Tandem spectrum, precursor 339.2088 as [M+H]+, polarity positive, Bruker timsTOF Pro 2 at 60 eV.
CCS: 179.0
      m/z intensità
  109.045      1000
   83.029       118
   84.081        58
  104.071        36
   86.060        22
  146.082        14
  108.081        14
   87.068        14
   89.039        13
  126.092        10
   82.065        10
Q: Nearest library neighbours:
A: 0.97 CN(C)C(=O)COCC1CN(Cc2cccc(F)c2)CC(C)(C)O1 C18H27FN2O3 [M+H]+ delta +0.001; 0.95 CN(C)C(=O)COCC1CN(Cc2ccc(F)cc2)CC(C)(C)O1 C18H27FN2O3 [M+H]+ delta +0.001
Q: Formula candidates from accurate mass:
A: C11H27FN8OS (+0.8 ppm), C18H27FN2O3 (+2.8 ppm), C15H32Cl2N4 (+3.3 ppm), C18H27F5 (-5.2 ppm), C16H35O3PS (-8.7 ppm); 30 CHNOPSFCl formulas within 10 ppm
Q: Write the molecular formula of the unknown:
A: C18H27FN2O3
Q: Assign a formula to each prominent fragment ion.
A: 109.045 C7H6F+, 104.071 C4H10NO2+, 84.081 C5H10N+
Q: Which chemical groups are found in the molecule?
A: amide, tertiary amine, benzene ring, morpholine, aryl fluoride
Q: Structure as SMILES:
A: CN(C)C(=O)COCC1CN(Cc2ccccc2F)CC(C)(C)O1
